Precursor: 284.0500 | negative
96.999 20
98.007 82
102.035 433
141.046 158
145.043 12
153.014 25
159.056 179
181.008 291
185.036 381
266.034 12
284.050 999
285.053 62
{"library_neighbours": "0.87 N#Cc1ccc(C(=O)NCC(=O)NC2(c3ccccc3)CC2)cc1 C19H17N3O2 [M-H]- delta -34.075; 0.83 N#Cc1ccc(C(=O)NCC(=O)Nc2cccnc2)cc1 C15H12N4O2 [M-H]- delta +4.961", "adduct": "[M-H]-", "formula": "C14H11N3O2S", "smiles": "N#Cc1ccc(C(=O)NCC(=O)Nc2ccsc2)cc1", "instrument": "Bruker timsTOF Pro 2", "collision_energy": "stepped 20/40/60 eV", "ccs": "174.9"}
